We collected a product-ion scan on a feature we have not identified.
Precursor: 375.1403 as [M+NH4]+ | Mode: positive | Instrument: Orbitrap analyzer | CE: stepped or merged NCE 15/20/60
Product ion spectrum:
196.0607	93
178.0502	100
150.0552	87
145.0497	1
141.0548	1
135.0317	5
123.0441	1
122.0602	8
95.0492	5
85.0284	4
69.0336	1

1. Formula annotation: C15H19NO9
2. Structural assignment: COc1ccc2c(c1)OC(OC1OC(CO)C(O)C(O)C1O)C(=O)N2
3. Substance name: (2S,3R,4S,5S,6R)-2-[[(2R)-3-hydroxy-7-methoxy-2H-1,4-benzoxazin-2-yl]oxy]-6-(hydroxymethyl)oxane-3,4,5-triol
